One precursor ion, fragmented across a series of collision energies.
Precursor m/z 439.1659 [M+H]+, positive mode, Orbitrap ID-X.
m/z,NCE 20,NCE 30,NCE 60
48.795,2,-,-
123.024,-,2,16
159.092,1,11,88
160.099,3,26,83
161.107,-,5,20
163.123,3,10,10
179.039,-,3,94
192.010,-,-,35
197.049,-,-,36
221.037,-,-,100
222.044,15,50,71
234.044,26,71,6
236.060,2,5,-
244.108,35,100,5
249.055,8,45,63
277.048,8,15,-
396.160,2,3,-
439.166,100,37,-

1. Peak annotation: 249.055 C9H9N6OS+; 234.044 C9H8N5OS+; 163.123 C10H15N2+; 161.107 C10H13N2+; 160.099 C10H12N2+; 159.092 C10H11N2+
2. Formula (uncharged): C20H22N8O2S
3. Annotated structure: N(C)(C)c1nc2ncn3c(=O)n(CC(=O)N4CCN(c5ccccc5)CC4)nc3c2s1
